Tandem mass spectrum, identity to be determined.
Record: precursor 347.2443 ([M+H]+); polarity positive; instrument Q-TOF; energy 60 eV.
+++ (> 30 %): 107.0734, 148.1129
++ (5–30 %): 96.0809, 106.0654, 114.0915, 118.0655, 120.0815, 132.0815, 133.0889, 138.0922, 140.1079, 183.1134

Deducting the [M+H]+ adduct from the precursor gives 347.2443 - 1.0073 = 346.2370 Da.
Filtering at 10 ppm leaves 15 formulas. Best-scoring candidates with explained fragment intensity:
C19H30N4O2 +0.4 ppm, 100%
C12H30N10S -1.6 ppm, 77%
C12H27FN10O +4.9 ppm, 80%
C17H29F3N4 +7.5 ppm, 73%
C15H26N10 +8.2 ppm, 88%
Discriminating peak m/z 183.1134: C19H30N4O2 explains as C9H15N2O2+; C15H26N10 has no candidate.
C19H30N4O2 is favoured by the fragmentation data (+0.4 ppm; RDBE 7).
Which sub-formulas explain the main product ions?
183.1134 C9H15N2O2+, loss of C10H16N2
148.1129 C10H14N+, loss of C9H17N3O2
140.1079 C8H14NO+, loss of C11H17N3O
138.0922 C8H12NO+, loss of C11H19N3O
133.0889 C9H11N+, loss of C10H20N3O2
132.0815 C9H10N+, loss of C10H21N3O2
120.0815 C8H10N+, loss of C11H21N3O2
107.0734 C7H9N+, loss of C12H22N3O2
106.0654 C7H8N+, loss of C12H23N3O2
The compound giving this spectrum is 3-({hexahydro-1H-pyrrolo[2,1-c][1,4]oxazin-3-yl}methyl)-1-[2-methyl-1-(3-methylpyridin-2-yl)propyl]urea, C19H30N4O2, SMILES Cc1cccnc1C(NC(=O)NCC1CN2CCCC2CO1)C(C)C.
Record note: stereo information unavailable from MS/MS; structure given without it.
